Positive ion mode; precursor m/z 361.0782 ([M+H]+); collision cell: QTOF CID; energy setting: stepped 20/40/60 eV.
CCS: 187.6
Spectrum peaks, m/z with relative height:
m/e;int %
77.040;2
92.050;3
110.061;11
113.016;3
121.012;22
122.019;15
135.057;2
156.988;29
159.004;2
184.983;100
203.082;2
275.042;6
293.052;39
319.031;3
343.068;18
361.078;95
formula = C18H17ClN2O2S
smiles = CSc1ccc(Cl)c(C(=O)Nc2cccc(NC(=O)C3CC3)c2)c1
